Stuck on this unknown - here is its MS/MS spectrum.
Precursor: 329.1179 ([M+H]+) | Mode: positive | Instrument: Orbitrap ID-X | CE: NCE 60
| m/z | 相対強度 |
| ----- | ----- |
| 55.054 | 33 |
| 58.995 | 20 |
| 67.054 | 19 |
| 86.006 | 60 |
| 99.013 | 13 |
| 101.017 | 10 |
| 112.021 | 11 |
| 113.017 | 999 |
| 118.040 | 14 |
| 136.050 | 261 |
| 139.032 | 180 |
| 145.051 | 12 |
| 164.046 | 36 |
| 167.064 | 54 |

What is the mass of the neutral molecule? 328.1106. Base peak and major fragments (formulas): 167.064 C8H11N2S+, 139.032 C6H7N2S+, 113.017 C4H5N2S+, 86.006 C3H4NS+, 55.054 C4H7+. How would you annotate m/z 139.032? C6H7N2S+. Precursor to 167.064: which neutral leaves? C7H6N4O. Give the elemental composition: C15H16N6OS. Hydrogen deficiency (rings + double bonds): 11. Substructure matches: amide; aniline nitrogen; pyridine; piperidine; imidazole; thiazole. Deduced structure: O=C(NC1CCN(c2nccs2)CC1)c1ccc2[nH]cnc2n1.
